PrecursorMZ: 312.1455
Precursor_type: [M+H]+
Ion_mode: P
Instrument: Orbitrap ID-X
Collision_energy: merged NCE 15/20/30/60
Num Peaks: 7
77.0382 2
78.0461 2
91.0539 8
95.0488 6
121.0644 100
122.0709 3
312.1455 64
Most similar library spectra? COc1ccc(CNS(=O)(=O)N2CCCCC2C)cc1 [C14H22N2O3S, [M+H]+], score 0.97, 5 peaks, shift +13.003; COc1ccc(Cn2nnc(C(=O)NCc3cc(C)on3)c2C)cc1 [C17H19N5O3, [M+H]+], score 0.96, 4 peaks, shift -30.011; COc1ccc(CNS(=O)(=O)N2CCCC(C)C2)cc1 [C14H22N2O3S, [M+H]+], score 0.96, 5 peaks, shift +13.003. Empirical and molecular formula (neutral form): C16H17N5O2. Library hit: 3-[(4-methoxyphenyl)methyl]-5-{5H,6H,7H,8H-[1,2,4]triazolo[1,5-a]pyridin-6-yl}-1,2,4-oxadiazole. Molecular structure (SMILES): COc1ccc(Cc2noc(C3CCc4ncnn4C3)n2)cc1.
